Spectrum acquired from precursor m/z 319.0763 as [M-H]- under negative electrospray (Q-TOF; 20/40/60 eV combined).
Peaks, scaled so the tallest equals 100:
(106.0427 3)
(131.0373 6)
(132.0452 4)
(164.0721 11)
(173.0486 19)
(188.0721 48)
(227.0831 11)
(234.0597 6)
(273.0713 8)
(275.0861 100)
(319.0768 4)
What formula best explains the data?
C15H16N2O4S
Structural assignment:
c1c(C(=O)NCCc2nc(C(=O)O)cs2)ccc(C)c1OC
